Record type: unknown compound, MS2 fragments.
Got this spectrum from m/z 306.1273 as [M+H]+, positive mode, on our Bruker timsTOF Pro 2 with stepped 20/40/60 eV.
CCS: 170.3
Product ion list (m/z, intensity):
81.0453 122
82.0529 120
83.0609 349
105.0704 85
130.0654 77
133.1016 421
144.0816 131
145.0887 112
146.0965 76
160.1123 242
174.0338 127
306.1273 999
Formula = C15H19N3O2S
Smiles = Cc1cc(C)c2c(c1)CN(S(=O)(=O)c1ccnn1C)CC2
